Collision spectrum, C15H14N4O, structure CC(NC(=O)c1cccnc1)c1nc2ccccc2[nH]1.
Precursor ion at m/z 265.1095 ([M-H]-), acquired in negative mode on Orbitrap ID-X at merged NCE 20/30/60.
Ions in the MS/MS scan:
m/z        相対強度 %     帰属
265.1085   100        C15H13N4O-
121.0401   66         C6H5N2O-
143.0608   56         C9H7N2-
41.9980    41         CNO-
161.0712   6
117.0453   5          C7H5N2-
